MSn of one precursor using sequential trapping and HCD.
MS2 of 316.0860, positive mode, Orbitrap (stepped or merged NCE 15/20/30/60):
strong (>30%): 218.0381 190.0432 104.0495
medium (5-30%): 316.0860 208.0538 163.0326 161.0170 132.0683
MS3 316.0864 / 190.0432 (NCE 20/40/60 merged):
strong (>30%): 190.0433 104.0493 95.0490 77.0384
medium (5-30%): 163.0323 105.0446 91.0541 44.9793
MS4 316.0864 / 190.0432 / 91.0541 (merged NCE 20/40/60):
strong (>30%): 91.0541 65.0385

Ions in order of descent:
C14H14N5O2S+, minus C5H6N2O2 gives C9H8N3S+
1. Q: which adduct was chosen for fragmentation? [M+H]+
2. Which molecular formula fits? C14H13N5O2S
3. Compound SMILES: Cc1cc(NC(=O)CSc2ncnn2-c2ccccc2)no1
4. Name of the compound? N-(5-methyl-3-isoxazolyl)-2-[(1-phenyl-1H-1,2,4-triazol-5-yl)sulfanyl]acetamide
